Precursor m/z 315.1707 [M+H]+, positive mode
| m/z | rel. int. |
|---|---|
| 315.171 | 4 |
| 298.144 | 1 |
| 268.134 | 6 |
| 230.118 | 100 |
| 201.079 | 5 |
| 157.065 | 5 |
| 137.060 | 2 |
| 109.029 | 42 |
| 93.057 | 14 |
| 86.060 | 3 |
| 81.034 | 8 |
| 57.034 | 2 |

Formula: C18H22N2O3
Groups: amide; primary amine; benzene ring
Smiles: CCOc1ccc(Oc2ccc(NC(=O)C(C)CN)cc2)cc1
Instrument: Orbitrap ID-X
Collision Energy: NCE 20/30/60 merged
